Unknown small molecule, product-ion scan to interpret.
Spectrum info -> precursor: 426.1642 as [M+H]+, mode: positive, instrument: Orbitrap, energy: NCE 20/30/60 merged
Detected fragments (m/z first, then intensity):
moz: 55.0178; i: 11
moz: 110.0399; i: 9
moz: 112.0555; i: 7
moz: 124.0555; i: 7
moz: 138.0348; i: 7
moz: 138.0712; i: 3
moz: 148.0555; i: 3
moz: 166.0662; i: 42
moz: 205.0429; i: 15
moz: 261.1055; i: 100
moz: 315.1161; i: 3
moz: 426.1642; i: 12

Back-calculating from [M+H]+, 426.1642 - 1.0073 yields a neutral mass of 425.1569 Da.
Accurate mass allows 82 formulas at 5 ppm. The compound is C23H24FN3O2S (-0.9 ppm, 13 rings plus double bonds).
Product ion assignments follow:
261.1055 C14H17N2OS+, loss of C9H8FNO
205.0429 C10H9N2OS+, loss of C13H16FNO
166.0662 C9H9FNO+, loss of C14H16N2OS
110.0399 C6H5FN+, loss of C17H20N2O2S
55.0178 C3H3O+, loss of C20H22FN3OS
Annotation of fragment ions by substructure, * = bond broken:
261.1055 *Sc1nc2c(c(CC)c1C#N)C(=O)CC(C)(C)C2
166.0662 *CCC(=O)Nc1ccc(F)cc1
110.0399 *Nc1ccc(F)cc1
55.0178 *CCC(*)=O
Formula C23H24FN3O2S - structure CCc1c(C#N)c(SCCC(=O)Nc2ccc(F)cc2)nc2c1C(=O)CC(C)(C)C2.
